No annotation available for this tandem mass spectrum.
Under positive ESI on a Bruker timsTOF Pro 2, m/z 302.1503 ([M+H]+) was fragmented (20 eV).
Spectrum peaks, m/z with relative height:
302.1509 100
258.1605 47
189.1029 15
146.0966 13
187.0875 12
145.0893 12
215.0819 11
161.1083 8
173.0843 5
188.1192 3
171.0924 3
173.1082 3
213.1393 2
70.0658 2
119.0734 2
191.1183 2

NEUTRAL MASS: 301.1426
FRAGMENTS: 258.1605 C15H20N3O+; 215.0819 C12H11N2O2+; 188.1192 C11H14N3+; 173.0843 C11H11NO+; 146.0966 C10H12N+; 145.0893 C10H11N+
FORMULA: C16H19N3O3
RDBE: 9
SMILES: c1(N2CCCC(n3nc(CCC)oc3=O)C2=O)ccccc1
NAME: 3-(2-oxo-5-propyl-2,3-dihydro-1,3,4-oxadiazol-3-yl)-1-phenylpiperidin-2-one
